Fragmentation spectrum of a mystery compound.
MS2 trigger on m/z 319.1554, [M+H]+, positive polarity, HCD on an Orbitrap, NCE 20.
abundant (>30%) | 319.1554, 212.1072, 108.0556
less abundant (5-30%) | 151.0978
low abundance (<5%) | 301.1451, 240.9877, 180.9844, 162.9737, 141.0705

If [M+H]+ is correct, the neutral compound is 319.1554 - 1.0073 = 318.1481 Da.
5 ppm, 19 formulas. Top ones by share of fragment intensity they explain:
C19H18N4O +0.2 ppm, 96%
C11H20ClFN8 -0.7 ppm, 92%
C9H16F2N10O +1.5 ppm, 96%
C11H22N6O3S +2.2 ppm, 95%
C16H19FN4O2 -3.4 ppm, 96%
Tie-break: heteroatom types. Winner C19H18N4O (+0.2 ppm, RDBE 13); runner-up C9H16F2N10O needs more element kinds.
Annotated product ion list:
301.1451 C19H17N4+, loss of water (H2O)
212.1072 C14H14NO+, loss of C5H5N3
151.0978 C7H11N4+, loss of C12H8O
108.0556 C5H6N3+, loss of C14H13NO
Likely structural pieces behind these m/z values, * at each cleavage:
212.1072 *CCNC(=O)Cc1cccc2ccccc12
151.0978 *NCCn1ccn2nccc12
108.0556 *n1ccn2nccc12
ID: O=C(Cc1cccc2ccccc12)NCCn1ccn2nccc12  FORMULA: C19H18N4O
